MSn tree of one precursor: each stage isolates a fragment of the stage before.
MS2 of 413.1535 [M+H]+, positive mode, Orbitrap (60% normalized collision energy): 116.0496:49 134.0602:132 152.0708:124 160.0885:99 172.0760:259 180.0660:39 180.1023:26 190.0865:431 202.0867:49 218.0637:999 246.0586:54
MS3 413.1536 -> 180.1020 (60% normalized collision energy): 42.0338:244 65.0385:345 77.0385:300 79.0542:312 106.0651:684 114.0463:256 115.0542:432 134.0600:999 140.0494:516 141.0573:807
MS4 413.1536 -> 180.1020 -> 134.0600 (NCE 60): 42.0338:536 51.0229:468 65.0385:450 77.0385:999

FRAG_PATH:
C22H25N2O4S+ -(C12H11NO2S)-> C10H14NO2+ -(C2H6O)-> C8H8NO+
FORMULA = C22H24N2O4S
SMILES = c1c(SCC(=O)c2[nH]c(C)c(C(=O)OCC)c2C)nc2cc(OC)ccc2c1C
